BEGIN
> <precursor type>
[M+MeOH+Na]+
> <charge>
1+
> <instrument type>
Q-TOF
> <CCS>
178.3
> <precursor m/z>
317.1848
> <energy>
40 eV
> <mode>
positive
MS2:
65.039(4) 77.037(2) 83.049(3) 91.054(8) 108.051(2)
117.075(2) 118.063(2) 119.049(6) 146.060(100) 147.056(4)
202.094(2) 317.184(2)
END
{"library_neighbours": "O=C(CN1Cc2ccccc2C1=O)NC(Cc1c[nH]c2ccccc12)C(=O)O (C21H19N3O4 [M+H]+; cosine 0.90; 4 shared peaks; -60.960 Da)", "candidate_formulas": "C8H22N8S (+2.1 ppm), C15H22N2O2 (+4.7 ppm), C10H20F2N6 (-9.1 ppm); 8 CHNOPSFCl formulas within 10 ppm", "formula": "C15H22N2O2", "precursor_ion": "C16H26N2NaO3+", "fragments": "146.060 C9H8NO+, 91.054 C7H7+, 83.049 C5H7O+, 65.039 C5H5+", "smiles": "CC(N)C(=O)NCC1(c2ccccc2)CCOCC1"}
